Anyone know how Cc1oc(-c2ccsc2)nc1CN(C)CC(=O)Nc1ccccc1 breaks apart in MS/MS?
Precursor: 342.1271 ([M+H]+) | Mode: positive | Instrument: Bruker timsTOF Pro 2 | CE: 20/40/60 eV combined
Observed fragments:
major [> 30 %]: 110.0064	178.0327 | moderate [5–30 %]: 165.1028	180.0300	342.1270 | minor [≤ 5 %]: 111.0051	221.0746
CCS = 182.4
